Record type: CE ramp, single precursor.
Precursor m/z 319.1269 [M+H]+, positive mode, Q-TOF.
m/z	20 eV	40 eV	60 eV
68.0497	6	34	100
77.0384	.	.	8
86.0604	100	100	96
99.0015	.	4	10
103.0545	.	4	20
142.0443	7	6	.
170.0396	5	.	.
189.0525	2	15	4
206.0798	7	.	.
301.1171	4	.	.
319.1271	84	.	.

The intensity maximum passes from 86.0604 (C4H8NO+) at low energy to 68.0497 (C4H6N+) at high energy.
Question: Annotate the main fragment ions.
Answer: 189.0525 C9H8F3O+; 103.0545 C8H7+; 86.0604 C4H8NO+; 68.0497 C4H6N+
Question: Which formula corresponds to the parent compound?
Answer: C14H17F3N2O3
Question: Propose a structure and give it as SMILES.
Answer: O=C(NCCc1ccc(OC(F)(F)F)cc1)C1CC(O)CN1
